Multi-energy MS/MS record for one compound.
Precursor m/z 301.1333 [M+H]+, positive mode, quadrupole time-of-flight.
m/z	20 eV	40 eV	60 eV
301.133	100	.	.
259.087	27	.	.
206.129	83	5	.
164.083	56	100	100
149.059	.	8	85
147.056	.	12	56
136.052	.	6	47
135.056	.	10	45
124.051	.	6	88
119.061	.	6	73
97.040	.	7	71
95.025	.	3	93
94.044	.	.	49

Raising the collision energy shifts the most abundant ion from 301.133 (C12H21N4O3S+) to 164.083 (C8H10N3O+).
For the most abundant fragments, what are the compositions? 259.087 C9H15N4O3S+; 206.129 C11H16N3O+; 164.083 C8H10N3O+; 147.056 C8H7N2O+; 136.052 C6H6N3O+; 135.056 C7H7N2O+; 124.051 C5H6N3O+; 119.061 C7H7N2+. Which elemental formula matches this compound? C12H20N4O3S. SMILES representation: CCCOc1nccnc1N1CCC(S(=O)(=O)NC)C1.
